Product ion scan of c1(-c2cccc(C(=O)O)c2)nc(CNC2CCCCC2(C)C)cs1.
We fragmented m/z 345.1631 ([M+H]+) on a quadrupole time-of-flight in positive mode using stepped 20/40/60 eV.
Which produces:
m/z | Abund | Annotation
69.0702 | 12 | C5H9+
70.9953 | 14 | 
111.1172 | 8 | C8H15+
148.0397 | 8 | 
218.0276 | 100 | C11H8NO2S+
220.0253 | 6 | 
235.0542 | 53 | 
237.0510 | 3 | C14H9N2S+
345.1638 | 61 | C19H25N2O2S+
CCS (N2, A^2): 186.2
